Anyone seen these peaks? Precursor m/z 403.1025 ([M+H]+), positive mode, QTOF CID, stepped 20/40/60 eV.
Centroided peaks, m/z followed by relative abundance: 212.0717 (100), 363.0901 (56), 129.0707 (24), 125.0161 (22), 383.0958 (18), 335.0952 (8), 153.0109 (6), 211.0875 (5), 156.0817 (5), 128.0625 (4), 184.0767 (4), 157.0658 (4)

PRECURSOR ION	C21H18ClF2N2O2+
FRAGMENTS	383.0958 C21H17ClFN2O2+, 363.0901 C21H16ClN2O2+, 212.0717 C13H10NO2+
NEUTRAL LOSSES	FH (hydrogen fluoride) to 383.0958
FORMULA	C21H17ClF2N2O2
RDBE	13
SMILES	Cc1[nH]c(=O)c(C(=O)NCC(F)(F)c2ccc(Cl)cc2)cc1-c1ccccc1
